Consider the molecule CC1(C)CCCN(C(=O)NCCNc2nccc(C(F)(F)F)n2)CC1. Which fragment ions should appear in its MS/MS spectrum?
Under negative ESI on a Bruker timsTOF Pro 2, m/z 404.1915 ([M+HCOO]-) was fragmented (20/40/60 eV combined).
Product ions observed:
strong (>30%): 231.051 [C8H6F3N4O-] 358.188 [C16H23F3N5O-]
medium (5-30%): 162.028 [C5H3F3N3-]
weak (<5%): 92.026 [C4H2N3-]
